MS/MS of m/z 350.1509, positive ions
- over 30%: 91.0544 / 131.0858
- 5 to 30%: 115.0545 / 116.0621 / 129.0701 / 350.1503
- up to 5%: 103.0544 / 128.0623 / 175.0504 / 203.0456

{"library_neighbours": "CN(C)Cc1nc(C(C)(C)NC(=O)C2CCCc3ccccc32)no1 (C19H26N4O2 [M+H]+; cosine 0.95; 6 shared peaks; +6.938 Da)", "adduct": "[M+H]+", "formula": "C20H19N3O3", "precursor_ion": "C20H20N3O3+", "fragments": "131.0858 C10H11+; 129.0701 C10H9+; 116.0621 C9H8+; 115.0545 C9H7+; 91.0544 C7H7+", "diagnostic_ions": "91.0544 = benzyl/tropylium", "groups": "amide, benzene ring", "smiles": "c1(OCC(=O)NC(c2ccccc2)C2CC2)ccccc1-c1nnco1", "instrument": "Bruker timsTOF Pro 2", "collision_energy": "20/40/60 eV combined", "ccs": "176.5"}
